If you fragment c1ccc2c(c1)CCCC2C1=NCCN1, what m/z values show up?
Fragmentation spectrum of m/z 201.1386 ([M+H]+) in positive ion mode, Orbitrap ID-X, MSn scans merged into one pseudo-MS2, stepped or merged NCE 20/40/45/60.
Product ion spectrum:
{"mz_values": [65.0385,91.0542,115.0542,116.0620,128.0621,129.0699,131.0855,201.1386], "intensity_values": [30,76,30,21,25,29,88,100]}
